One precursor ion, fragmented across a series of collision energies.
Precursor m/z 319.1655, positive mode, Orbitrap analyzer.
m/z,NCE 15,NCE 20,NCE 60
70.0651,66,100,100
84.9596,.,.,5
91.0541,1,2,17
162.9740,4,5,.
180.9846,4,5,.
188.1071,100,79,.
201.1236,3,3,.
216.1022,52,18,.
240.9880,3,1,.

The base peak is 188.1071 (C12H14NO+) when the collision energy is low and 70.0651 (C4H8N+) when it is high.
1. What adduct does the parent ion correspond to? [M+H]+
2. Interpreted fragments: 216.1022 C13H14NO2+; 188.1071 C12H14NO+; 91.0541 C7H7+; 70.0651 C4H8N+
3. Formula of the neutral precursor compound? C17H22N2O4
4. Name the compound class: Carboxylic acids and derivatives / Amino acids, peptides, and analogues
5. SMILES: CCOC(=O)CNC(=O)C1CCCN1C(=O)Cc1ccccc1
6. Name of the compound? Noopept
